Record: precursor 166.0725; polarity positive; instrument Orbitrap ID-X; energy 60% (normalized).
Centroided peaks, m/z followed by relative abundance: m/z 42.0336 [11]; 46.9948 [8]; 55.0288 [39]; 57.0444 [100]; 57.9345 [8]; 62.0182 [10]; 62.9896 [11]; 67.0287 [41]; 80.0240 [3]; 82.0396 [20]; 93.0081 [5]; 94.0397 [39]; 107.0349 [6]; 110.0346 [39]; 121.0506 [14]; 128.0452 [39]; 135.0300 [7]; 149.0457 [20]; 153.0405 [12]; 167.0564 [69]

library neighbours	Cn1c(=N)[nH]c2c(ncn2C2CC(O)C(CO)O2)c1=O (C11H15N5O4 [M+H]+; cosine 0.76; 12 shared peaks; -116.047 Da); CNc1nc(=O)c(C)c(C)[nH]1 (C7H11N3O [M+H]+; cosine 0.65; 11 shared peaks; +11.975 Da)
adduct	[M+H]+
formula	C6H7N5O
fragments	149.0457 C6H5N4O+; 135.0300 C5H3N4O+; 107.0349 C4H3N4+
class	Organoheterocyclic compounds / Imidazopyrimidines
name	N2-Methyl-guanine
smiles	CNc1nc(=O)c2[nH]cnc2[nH]1
